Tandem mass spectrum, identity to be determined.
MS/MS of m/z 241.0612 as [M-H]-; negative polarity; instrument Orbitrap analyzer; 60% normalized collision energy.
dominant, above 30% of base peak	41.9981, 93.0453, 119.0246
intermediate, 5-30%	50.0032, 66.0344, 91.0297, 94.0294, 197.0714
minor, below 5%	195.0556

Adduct [M-H]- -> M = 241.0612 + 1.0073 = 242.0685 Da
Mass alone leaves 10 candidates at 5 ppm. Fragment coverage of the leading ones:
C8H11ClN6O +0.8 ppm, 97%
C7H11N6O2P +1.5 ppm, 97%
C8H10F4N2O2 +2.6 ppm, 74%
C13H10N2O3 -2.8 ppm, 100%
C13H10N2O3 explains m/z 197.0714 as C12H9N2O-, a fragment for which C8H11ClN6O has no subformula.
Assigned: C13H10N2O3; ppm error -2.8; rings + double bonds 10.
Given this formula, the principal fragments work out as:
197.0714 C12H9N2O-, loss of carbon dioxide (CO2)
119.0246 C6H3N2O-, loss of C7H6O2
93.0453 C5H5N2-, loss of C8H4O3
91.0297 C5H3N2-, loss of C8H6O3
41.9981 CNO-, loss of C12H9NO2; cyanate
For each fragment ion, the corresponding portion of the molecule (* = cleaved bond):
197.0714 *c1ccccc1C(=O)Nc1ccccn1
119.0246 *C(=O)Nc1ccccn1
93.0453 *Nc1ccccn1
91.0297 *Nc1ccccn1
The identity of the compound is O=C(O)c1ccccc1C(=O)Nc1ccccn1, formula C13H10N2O3.
